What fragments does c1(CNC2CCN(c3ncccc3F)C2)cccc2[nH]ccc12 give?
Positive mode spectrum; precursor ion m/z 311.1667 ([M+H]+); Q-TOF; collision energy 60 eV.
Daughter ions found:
BEGIN PEAKS
130.065 100.0
128.050 3.7
103.054 17.8
77.039 12.6
END PEAKS
Ion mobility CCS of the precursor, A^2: 170.4
